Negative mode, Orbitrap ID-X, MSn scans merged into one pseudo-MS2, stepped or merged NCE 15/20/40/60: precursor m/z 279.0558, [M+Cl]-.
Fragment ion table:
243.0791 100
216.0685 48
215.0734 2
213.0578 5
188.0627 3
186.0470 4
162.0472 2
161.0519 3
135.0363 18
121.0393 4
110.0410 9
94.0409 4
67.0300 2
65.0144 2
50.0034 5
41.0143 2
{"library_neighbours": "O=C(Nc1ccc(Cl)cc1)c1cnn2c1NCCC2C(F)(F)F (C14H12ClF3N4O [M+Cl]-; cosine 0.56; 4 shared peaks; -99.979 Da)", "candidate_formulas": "C7H18Cl2N4O (+2.6 ppm), C7H14F2N2O5 (-2.8 ppm), C6H18ClN4O2P (+3.3 ppm), C11H9FN6 (-3.6 ppm), C13H12F4 (-4.6 ppm); 12 CHNOPSFCl formulas within 5 ppm", "formula": "C11H9FN6", "precursor_ion": "C11H9ClFN6-", "groups": "aniline nitrogen, benzene ring, pyrazole, pyrimidine, aryl fluoride", "smiles": "Nc1ncnc2n[nH]c(Nc3ccc(F)cc3)c12"}
